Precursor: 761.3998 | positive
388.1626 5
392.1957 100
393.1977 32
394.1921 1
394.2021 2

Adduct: [2M+Na]+
Anyone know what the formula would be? C21H27N3O3
Instrument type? Bruker timsTOF Pro 2
Collision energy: 60 eV
Collision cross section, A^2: 267.3
